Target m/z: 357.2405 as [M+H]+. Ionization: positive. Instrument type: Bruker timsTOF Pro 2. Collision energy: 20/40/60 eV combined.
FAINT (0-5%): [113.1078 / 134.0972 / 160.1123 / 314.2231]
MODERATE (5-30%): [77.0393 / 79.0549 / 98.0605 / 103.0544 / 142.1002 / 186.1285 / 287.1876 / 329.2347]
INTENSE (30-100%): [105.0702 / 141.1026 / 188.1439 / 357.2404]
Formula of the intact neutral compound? C19H28N6O
Deduced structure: n1(CC(=O)NC2CCN(CCc3ccccc3)CC2)nnnc1C(C)C
